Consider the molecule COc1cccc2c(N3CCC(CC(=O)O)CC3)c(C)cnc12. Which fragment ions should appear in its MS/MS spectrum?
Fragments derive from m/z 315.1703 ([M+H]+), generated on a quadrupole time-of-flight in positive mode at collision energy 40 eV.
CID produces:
mz,intensity,formula
142.087,148,C7H12NO2+
159.069,835,C10H9NO+
199.088,135,C12H11N2O+
200.095,167,C12H12N2O+
213.103,268,C13H13N2O+
241.134,288,C15H17N2O+
315.171,999,C18H23N2O3+
CCS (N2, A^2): 175.0
